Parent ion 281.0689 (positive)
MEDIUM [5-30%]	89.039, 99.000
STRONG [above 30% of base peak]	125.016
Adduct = [M+H]+
Neutral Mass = 280.0615
Candidate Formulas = C13H13ClN2O3 (+0.5 ppm), C8H10F2N4O5 (-1.1 ppm), C10H14ClFN2O4 (-3.5 ppm), C11H9F5N2O (-6.7 ppm), C8H15F3O5S (+8.5 ppm); 44 CHNOPSFCl formulas within 10 ppm
Formula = C13H13ClN2O3
Fragments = 125.016 C7H6Cl+; 89.039 C7H5+
Rdbe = 8
Smiles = c1cc(CC(=O)N2CC3(CNC(=O)O3)C2)ccc1Cl
Instrument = Bruker timsTOF Pro 2
Collision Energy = 60 eV
Ccs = 169.3
